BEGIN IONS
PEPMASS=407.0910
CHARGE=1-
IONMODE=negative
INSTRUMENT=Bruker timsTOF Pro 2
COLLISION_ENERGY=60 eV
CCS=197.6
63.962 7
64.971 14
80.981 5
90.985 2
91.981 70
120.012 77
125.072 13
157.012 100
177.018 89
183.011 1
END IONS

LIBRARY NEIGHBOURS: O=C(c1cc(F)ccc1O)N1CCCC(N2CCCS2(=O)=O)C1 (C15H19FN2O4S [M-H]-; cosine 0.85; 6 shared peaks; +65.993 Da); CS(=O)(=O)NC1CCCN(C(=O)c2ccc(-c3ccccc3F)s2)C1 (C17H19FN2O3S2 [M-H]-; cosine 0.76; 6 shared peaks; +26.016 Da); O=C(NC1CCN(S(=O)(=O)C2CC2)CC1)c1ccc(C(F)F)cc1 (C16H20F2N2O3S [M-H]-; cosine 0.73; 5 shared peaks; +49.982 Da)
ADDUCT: [M-H]-
NEUTRAL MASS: 408.0978
CANDIDATE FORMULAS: C19H21FN2O3S2 (+1.3 ppm), C11H20N8O5S2 (-3.8 ppm), C17H18F2N6S2 (-4.8 ppm), C19H18F2N2O4S (+6.7 ppm); 221 CHNOPSFCl formulas within 10 ppm
FORMULA: C19H21FN2O3S2
FRAGMENTS: 177.018 C10H6FS-; 157.012 C10H5S-; 120.012 C3H6NO2S-; 91.981 CH2NO2S-; 64.971 HO2S-
SMILES: O=C(NC(CN1CCCS1(=O)=O)C1CC1)c1ccc(-c2ccccc2F)s1
